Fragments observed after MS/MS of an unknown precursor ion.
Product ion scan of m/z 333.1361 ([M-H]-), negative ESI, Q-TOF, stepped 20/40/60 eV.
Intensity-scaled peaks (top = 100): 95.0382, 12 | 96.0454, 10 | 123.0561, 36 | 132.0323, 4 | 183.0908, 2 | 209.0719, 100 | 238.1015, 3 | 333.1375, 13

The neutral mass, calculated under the [M-H]- assumption, is 333.1361 + 1.0073 = 334.1434 Da.
Neutral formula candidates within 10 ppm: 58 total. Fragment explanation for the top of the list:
C12H18N10S -0.9 ppm, 100%
C19H18N4O2 +1.2 ppm, 100%
C16H19FN4O3 -2.2 ppm, 100%
C14H19ClN8 +3.8 ppm, 100%
Product-ion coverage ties C19H18N4O2 with C12H18N10S; formula assigned as C19H18N4O2 (+1.2 ppm, RDBE 13).
Fragment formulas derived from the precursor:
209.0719 C13H9N2O-, loss of C6H8N2O
132.0323 C7H4N2O-, loss of C12H13N2O
123.0561 C6H7N2O-, loss of C13H10N2O
Bond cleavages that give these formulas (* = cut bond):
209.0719 *C(=O)Nc1ccccc1Nc1ccccc1
132.0323 *Nc1ccccc1NC(*)=O
123.0561 *Cn1nc(C)ccc1=O
Spectrum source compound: Cc1ccc(=O)n(CC(=O)Nc2ccccc2Nc2ccccc2)n1, C19H18N4O2.
